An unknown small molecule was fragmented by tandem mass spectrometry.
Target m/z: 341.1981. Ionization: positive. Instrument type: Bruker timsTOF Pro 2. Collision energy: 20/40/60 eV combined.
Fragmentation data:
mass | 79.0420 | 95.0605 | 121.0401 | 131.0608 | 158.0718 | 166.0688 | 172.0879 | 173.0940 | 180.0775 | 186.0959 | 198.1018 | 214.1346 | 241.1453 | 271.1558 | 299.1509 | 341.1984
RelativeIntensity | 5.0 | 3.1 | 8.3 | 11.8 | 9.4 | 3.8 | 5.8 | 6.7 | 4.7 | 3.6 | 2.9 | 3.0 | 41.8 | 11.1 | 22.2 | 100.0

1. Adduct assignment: [M+H]+
2. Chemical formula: C19H24N4O2
3. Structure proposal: C=CCOCC(=O)N1Cc2cnn(-c3ccncc3)c2CC(C)(C)C1
